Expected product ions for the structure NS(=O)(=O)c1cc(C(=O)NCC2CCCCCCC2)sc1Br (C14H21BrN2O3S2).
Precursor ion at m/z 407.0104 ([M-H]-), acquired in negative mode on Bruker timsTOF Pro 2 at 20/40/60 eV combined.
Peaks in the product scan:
239.879 | 999 <C4H3BrNO2S2->; 248.111 | 241 <C14H18NOS->; 78.919 | 151 <Br->; 239.887 | 141; 407.014 | 86 <C14H20BrN2O3S2->; 95.991 | 76; 80.981 | 69
Collision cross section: 196.1
